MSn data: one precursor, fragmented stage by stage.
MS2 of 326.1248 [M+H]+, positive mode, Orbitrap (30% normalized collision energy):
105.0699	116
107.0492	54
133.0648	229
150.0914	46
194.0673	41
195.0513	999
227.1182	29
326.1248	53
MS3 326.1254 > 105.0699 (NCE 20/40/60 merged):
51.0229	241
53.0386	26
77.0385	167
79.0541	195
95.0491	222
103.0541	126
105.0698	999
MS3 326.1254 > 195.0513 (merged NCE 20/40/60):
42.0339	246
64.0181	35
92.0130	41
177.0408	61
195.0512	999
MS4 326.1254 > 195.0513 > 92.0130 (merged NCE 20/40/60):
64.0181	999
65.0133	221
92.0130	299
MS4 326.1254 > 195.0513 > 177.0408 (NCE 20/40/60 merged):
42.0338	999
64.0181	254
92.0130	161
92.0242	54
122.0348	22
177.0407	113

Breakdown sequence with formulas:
C16H16N5O3+ -(C8H7N5O3)-> C8H9+
Q: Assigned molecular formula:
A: C16H15N5O3
Q: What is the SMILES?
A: Cn1cnc2c(C(=O)N3CC(Oc4ccccc4)C3)[nH]nc2c1=O
